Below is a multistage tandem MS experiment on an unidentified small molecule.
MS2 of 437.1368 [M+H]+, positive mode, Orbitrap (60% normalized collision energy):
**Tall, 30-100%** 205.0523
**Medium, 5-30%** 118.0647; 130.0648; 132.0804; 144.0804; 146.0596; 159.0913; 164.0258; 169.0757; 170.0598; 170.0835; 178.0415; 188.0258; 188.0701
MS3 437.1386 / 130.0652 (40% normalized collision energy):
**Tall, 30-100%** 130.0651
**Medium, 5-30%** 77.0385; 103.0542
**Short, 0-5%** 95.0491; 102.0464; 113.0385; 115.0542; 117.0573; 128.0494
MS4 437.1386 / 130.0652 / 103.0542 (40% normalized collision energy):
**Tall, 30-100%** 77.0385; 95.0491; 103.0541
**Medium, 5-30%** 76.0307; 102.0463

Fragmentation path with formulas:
C23H22ClN4O3+, minus C14H14ClN3O3 gives C9H8N+, minus CHN gives C8H7+
- Elemental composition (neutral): C23H21ClN4O3
- Canonical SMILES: Cc1[nH]nc(-c2ccc(Cl)cc2)c1CC(=O)NC(Cc1c[nH]c2ccccc12)C(=O)O
